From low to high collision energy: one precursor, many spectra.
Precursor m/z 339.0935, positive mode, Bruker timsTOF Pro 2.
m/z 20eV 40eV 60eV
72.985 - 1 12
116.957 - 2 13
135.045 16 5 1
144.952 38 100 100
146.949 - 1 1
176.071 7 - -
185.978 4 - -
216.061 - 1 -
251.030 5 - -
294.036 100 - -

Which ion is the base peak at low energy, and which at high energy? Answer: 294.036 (C14H13ClNO2S+) and 144.952 (C5H2ClOS+), respectively.
Q: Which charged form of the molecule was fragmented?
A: [M+H]+
Q: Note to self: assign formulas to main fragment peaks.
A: 294.036 C14H13ClNO2S+; 144.952 C5H2ClOS+; 116.957 C4H2ClS+
Q: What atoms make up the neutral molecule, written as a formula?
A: C16H19ClN2O2S
Q: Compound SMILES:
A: s1c(Cl)ccc1C(=O)NCC(c1ccc(OC)cc1)N(C)C
